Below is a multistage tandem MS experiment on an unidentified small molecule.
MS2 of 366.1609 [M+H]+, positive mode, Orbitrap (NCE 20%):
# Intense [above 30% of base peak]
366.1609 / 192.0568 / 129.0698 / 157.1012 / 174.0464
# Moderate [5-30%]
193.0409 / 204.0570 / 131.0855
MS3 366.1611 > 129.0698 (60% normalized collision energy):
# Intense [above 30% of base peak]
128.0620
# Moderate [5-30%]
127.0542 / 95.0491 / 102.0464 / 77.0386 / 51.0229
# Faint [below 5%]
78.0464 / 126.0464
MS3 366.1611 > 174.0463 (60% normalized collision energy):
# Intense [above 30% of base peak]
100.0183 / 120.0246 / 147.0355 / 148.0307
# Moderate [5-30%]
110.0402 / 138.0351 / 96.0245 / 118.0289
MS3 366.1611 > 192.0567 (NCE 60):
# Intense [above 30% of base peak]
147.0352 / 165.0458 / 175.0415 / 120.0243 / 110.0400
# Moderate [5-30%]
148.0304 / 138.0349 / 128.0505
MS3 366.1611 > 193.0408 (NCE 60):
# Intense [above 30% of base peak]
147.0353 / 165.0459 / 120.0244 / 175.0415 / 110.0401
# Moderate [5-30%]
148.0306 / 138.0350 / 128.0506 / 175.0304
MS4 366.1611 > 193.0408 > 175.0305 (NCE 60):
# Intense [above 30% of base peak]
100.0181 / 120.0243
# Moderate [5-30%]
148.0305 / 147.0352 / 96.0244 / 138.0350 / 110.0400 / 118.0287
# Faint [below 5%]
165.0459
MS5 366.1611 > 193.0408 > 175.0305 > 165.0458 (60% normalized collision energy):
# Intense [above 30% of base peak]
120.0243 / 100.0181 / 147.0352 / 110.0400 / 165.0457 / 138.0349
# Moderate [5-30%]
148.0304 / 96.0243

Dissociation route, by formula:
C21H21FN3O2+ -(C11H12FN3O2)-> C10H9+
C21H21FN3O2+ -(C12H16O2)-> C9H5FN3+
C21H21FN3O2+ -(C12H14O)-> C9H7FN3O+
Best-fit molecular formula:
C21H20FN3O2
Which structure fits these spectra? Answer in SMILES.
O=C(NCC1(c2ccccc2)CCOCC1)c1cc(F)cc2nccnc12
